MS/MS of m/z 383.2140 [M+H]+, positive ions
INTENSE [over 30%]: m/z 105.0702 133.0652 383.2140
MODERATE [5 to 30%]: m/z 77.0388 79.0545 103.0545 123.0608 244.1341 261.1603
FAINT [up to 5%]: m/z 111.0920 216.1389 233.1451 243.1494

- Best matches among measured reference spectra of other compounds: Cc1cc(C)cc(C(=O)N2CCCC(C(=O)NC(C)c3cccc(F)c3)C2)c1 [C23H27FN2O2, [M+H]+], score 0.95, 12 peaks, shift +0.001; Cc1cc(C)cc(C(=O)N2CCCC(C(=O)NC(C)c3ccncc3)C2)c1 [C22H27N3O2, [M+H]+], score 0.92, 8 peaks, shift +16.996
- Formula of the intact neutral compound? C23H27FN2O2
- Is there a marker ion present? 77.0388 = phenyl
- Assigned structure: Cc1cc(C)cc(C(=O)N2CCCC(C(=O)NC(C)c3ccccc3F)C2)c1
- What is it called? 1-(3,5-dimethylbenzoyl)-N-[1-(2-fluorophenyl)ethyl]piperidine-3-carboxamide
- Which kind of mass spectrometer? Bruker timsTOF Pro 2
- Which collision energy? 20/40/60 eV combined
- CCS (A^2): 200.8
